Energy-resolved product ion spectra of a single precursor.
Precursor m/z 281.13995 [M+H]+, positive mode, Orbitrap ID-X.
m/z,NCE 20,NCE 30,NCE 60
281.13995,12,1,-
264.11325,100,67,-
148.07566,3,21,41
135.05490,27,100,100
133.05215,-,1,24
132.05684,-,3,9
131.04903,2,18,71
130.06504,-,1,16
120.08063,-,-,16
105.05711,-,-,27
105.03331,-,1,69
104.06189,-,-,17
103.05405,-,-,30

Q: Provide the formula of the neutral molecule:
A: C16H16N4O
Q: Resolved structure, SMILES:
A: CC(N)c1ccc(C(=O)Nc2ccnc3[nH]ccc23)cc1
